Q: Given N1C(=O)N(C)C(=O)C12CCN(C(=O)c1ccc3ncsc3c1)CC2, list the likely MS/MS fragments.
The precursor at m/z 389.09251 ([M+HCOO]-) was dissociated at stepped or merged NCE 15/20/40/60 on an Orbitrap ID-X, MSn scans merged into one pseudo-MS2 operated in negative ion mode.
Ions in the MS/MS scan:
low (≤ 5 %):
177.01222, 231.02266, 286.06527
mid (5–30 %):
41.99810, 134.00641, 138.04292, 203.02777
high (> 30 %):
343.08679
